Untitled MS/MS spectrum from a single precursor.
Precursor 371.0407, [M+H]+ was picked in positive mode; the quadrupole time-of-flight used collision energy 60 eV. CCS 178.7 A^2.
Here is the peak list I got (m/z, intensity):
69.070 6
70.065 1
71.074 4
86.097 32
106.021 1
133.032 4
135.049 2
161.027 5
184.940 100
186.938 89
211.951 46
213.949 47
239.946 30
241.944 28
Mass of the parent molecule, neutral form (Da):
370.0328
Ion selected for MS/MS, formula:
C15H17BrFN2O3+
Note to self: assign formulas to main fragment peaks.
239.946 C9H4BrFNO+, 211.951 C8H4BrFN+, 161.027 C9H4FNO+, 133.032 C8H4FN+, 86.097 C5H12N+, 71.074 C4H9N+, 69.070 C5H9+
What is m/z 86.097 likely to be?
C5H12N+
From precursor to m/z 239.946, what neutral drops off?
C6H13NO2
Which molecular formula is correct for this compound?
C15H16BrFN2O3
What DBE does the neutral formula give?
8
Functional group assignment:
carboxylic acid, amide, benzene ring, indole, aryl fluoride, aryl bromide
Name:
(2S)-2-[(6-bromo-4-fluoro-1H-indol-2-yl)formamido]-3,3-dimethylbutanoic acid
Identify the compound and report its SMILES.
CC(C)(C)C(NC(=O)c1cc2c(F)cc(Br)cc2[nH]1)C(=O)O
